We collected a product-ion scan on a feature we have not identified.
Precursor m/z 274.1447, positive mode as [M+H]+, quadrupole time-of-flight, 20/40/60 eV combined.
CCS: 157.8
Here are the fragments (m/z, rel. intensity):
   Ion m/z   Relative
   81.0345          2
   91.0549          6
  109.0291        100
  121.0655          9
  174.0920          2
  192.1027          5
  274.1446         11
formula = C16H19NO3
smiles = COc1cccc(CCCNC(=O)c2occc2C)c1
